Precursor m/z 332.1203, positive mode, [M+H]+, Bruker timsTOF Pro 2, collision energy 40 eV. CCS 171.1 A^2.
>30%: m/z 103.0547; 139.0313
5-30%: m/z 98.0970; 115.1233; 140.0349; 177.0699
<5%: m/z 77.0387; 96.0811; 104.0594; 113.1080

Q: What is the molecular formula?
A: C14H22ClN3O2S
Q: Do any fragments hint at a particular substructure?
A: 77.0387 = phenyl
Q: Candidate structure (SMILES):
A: CC(c1ccccc1Cl)N1CCCC(CNS(N)(=O)=O)C1
